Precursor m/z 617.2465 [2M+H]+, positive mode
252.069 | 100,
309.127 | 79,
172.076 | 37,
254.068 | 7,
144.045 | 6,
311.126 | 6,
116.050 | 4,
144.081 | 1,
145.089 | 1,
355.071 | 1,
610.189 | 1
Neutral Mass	308.1195
Formula	C15H20N2O3S
Groups	amide, sulfonamide, benzene ring
Smiles	C1CC1N(Cc1ccc(C(=O)NC2CC2)cc1)S(C)(=O)=O
Instrument	Bruker timsTOF Pro 2
Collision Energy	stepped 20/40/60 eV
Ccs	229.6
